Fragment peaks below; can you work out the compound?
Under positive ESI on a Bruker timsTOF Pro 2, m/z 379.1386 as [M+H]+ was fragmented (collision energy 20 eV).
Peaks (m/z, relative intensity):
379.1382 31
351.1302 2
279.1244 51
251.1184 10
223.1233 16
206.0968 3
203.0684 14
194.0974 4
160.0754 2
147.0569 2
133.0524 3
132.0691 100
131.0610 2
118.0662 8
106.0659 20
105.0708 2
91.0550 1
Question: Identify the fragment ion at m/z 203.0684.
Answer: C10H10F3O+
Question: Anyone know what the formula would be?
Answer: C18H17F3N4O2
Question: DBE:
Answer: 11
Question: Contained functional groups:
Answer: amide, benzene ring, trifluoromethyl
Question: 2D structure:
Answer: c1cc(COCC(F)(F)F)ccc1CNC(=O)Cn1nnc2ccccc21
Question: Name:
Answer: 2-(1H-1,2,3-benzotriazol-1-yl)-N-({4-[(2,2,2-trifluoroethoxy)methyl]phenyl}methyl)acetamide
